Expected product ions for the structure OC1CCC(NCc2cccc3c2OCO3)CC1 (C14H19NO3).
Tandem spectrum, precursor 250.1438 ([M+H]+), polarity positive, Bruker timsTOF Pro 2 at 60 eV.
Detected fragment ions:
77.039(100) [C6H5+] 79.055(19) [C6H7+] 105.034(37) [C7H5O+]
135.045(42) [C8H7O2+]
Ion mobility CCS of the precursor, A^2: 159.2
